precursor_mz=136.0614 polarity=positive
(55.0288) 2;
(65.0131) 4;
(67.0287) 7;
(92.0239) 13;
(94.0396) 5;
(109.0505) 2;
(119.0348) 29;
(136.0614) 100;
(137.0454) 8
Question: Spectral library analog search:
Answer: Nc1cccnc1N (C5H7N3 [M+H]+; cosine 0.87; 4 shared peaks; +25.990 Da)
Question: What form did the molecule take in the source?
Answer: [M+H]+
Question: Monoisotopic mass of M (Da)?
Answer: 135.0545
Question: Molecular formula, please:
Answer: C5H5N5
Question: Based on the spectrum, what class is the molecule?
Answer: Purines and purine derivatives
Question: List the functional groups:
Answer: imidazole; pyrimidine
Question: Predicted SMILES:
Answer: Nc1ncnc2nc[nH]c12
Question: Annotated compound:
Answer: adenine
Question: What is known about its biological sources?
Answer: Homo sapiens, Escherichia coli, Caenorhabditis elegans, Angelica sinensis, among others
Question: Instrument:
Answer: Orbitrap ID-X
Question: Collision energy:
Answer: merged NCE 20/45/60
